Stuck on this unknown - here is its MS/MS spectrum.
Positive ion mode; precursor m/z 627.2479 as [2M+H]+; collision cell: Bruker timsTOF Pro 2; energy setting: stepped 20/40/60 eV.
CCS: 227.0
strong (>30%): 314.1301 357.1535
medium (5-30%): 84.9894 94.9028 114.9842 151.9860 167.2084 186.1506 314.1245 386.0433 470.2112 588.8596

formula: C12H19N5O3S
smiles: CC(=O)N1CCN(C(=O)C(C)Sc2n[nH]c(=O)n2C)CC1
